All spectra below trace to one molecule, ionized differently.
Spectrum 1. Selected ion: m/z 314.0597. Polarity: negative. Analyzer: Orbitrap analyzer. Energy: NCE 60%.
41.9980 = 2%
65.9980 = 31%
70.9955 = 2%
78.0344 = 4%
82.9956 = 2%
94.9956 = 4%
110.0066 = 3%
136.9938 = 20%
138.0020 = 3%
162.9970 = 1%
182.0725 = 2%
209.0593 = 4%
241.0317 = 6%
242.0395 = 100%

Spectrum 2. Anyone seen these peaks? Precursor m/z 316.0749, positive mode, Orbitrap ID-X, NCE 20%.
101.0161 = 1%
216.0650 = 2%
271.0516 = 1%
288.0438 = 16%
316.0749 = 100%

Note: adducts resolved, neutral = 315.0670 from 314.0597 as [M-H]-; 315.0676 from 316.0749 as [M+H]+.
Formula: C15H13N3O3S
Fragments: from the [M+H]+ precursor, 288.0438 C13H10N3O3S+
Smiles: CCOC(=O)c1sc2nc(-c3ccncc3)[nH]c(=O)c2c1C
